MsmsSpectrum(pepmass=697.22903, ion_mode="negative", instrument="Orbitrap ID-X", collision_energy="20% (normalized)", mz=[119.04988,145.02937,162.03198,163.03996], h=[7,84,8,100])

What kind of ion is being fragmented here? [M-H]-. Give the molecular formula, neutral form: C39H38O12. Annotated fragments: 163.03996 C9H7O3-, 162.03198 C9H6O3-, 145.02937 C9H5O2-, 119.04988 C8H7O-. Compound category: Lignans, neolignans and related compounds. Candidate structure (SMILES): COc1cc(C(O)C(COC(=O)C=Cc2ccc(O)cc2)Oc2c(OC)cc(C=CCOC(=O)C=Cc3ccc(O)cc3)cc2OC)ccc1O. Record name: Dadahol A. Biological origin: Artocarpus lacucha, Artocarpus dadah.
